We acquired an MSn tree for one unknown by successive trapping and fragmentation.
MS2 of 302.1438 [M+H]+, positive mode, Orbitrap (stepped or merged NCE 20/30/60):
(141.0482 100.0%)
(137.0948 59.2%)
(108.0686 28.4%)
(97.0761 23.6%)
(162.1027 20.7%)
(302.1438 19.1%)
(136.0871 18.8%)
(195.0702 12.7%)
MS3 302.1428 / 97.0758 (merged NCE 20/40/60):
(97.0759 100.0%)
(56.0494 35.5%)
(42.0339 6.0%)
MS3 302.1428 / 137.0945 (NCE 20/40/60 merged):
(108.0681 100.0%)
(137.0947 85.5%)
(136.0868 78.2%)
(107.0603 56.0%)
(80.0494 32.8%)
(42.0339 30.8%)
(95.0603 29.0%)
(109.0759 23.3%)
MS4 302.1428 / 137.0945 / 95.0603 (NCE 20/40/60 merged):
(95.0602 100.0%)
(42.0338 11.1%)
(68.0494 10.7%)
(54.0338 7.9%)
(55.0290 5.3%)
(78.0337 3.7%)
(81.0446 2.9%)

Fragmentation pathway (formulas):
C15H20N5S+, minus C8H9N2S gives C7H11N3+, minus C2H4N gives C5H7N2+
1. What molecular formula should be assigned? C15H19N5S
2. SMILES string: Cc1ccc(NC(=S)NN(C)c2nc(C)cnc2C)cc1
